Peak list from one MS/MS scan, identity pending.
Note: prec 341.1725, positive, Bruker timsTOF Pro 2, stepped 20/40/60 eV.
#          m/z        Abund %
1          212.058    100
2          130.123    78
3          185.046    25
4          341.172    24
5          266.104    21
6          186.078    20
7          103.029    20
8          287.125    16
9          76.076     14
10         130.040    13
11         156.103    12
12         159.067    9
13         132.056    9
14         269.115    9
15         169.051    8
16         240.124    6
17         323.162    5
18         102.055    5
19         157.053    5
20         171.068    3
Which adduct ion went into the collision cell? [M+H]+
So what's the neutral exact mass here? 340.1648
Molecular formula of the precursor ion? C17H21N6O2+
Annotate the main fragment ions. 287.125 C13H15N6O2+; 266.104 C14H12N5O+; 212.058 C10H6N5O+; 186.078 C9H8N5+; 185.046 C9H5N4O+; 130.123 C7H16NO+; 103.029 C6H3N2+; 76.076 C3H10NO+
Label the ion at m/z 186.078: C9H8N5+
Neutral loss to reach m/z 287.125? C4H6
Chemical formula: C17H20N6O2
Rings/DBs: 11
What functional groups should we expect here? alcohol, nitrile, urea, pyridine, pyrazole
Output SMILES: OCCCN(C(=O)Nc1cnn(-c2ncccc2C#N)c1)C1CCC1
